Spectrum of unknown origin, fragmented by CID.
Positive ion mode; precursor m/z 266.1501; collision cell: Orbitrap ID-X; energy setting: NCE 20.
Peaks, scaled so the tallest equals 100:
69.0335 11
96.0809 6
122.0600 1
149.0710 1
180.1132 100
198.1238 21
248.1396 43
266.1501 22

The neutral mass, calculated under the [M+H]+ assumption, is 266.1501 - 1.0073 = 265.1428 Da.
We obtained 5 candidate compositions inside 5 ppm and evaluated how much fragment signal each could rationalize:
C13H19N3O3 +0.7 ppm, 100%
C11H21F2N3S +1.5 ppm, 3%
C10H20FN3O4 -3.6 ppm, 33%
C8H20ClN7O +3.9 ppm, 99%
C7H20N7O2P +4.6 ppm, 99%
We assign C13H19N3O3, which fits the MS/MS peaks best (+0.7 ppm; RDBE = 6).
My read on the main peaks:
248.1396 C13H18N3O2+, loss of water (H2O)
198.1238 C9H16N3O2+, loss of C4H4O
180.1132 C9H14N3O+, loss of C4H6O2
96.0809 C6H10N+, loss of C7H10N2O3
69.0335 C4H5O+, loss of C9H15N3O2
Fragment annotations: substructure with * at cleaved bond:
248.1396 *C1(Cc2nc(C)no2)CCCN(C(=O)C2CC2)C1
198.1238 *N1CCCC(O)(Cc2nc(C)no2)C1
180.1132 *N1CCCC(*)(Cc2nc(C)no2)C1
69.0335 *C(=O)C1CC1
Best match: Cc1noc(CC2(O)CCCN(C(=O)C3CC3)C2)n1 [C13H19N3O3]
